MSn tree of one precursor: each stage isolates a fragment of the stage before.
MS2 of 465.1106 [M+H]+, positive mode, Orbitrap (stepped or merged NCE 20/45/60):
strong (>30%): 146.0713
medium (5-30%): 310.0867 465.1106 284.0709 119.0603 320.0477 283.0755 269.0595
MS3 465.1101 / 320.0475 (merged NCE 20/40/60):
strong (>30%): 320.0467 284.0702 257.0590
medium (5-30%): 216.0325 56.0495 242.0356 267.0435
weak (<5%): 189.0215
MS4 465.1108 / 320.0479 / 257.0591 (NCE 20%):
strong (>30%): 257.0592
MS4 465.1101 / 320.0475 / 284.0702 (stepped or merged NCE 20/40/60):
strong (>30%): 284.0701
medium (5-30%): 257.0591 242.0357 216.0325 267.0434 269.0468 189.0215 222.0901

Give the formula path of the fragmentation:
C22H19Cl2N8+, minus C8H7N3 gives C14H12Cl2N5+, minus ClH gives C14H11ClN5+
{"formula": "C22H18Cl2N8", "smiles": "Cc1cnc(-c2cnc(NCCNc3ccc(C#N)cn3)nc2-c2ccc(Cl)cc2Cl)[nH]1"}
